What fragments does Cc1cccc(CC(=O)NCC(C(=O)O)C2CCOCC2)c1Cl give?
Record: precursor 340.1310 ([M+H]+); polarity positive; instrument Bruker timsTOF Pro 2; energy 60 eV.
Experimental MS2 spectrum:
MINOR (<5%): 79.055; 81.070; 93.070; 97.065
INTERMEDIATE (5-30%): 67.055; 77.039; 83.050; 91.055
DOMINANT (>30%): 95.050; 103.055; 139.031
